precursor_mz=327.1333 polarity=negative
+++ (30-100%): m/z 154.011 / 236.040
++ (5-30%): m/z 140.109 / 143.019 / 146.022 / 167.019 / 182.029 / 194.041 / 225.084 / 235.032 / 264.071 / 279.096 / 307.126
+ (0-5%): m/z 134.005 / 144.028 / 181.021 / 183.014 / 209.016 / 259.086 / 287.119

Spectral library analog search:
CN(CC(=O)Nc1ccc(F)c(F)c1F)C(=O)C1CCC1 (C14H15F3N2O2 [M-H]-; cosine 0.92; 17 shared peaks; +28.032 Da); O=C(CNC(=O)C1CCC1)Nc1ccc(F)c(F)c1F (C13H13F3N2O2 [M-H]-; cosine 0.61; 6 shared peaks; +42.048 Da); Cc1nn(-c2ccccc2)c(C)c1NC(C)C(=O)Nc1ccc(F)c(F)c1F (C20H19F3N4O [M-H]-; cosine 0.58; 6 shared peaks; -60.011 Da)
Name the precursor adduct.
[M-H]-
Exact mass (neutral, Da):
328.1399
Which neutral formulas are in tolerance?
C11H25N2O7P (+1.9 ppm), C16H19F3N2O2 (+2.2 ppm), C14H24F3O3P (-2.9 ppm), C14H30ClO2PS (+4.0 ppm), C18H26ClFS (-6.7 ppm); 49 CHNOPSFCl formulas within 10 ppm
MolecularFormula:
C16H19F3N2O2
Substructures:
amide, benzene ring, aryl fluoride
Library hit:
2-(1-cyclobutyl-N-propylformamido)-N-(2,3,4-trifluorophenyl)acetamide
Annotated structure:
CCCN(CC(=O)Nc1ccc(F)c(F)c1F)C(=O)C1CCC1
MS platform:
Bruker timsTOF Pro 2
CE:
40 eV
CCS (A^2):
176.2
